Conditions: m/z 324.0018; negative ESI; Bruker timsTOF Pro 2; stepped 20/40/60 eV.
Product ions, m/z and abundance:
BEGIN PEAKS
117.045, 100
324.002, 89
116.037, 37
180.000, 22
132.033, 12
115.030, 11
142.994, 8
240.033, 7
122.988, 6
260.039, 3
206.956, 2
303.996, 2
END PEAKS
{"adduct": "[M-H]-", "formula": "C13H9ClFN3O2S", "smiles": "O=S(=O)(Nc1ccc(Cl)cc1F)c1c[nH]c2ncccc12"}
